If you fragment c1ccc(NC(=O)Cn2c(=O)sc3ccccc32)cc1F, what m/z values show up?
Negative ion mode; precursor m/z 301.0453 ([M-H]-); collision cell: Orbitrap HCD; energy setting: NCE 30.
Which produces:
mz: [134.006, 136.022, 148.009, 150.001, 164.017, 257.055]
intensity: [3, 100, 2, 7, 13, 2]
assignment: ["C7H4NS-", "C7H6NS-", null, "C7H4NOS-", "C8H6NOS-", "C14H10FN2S-"]
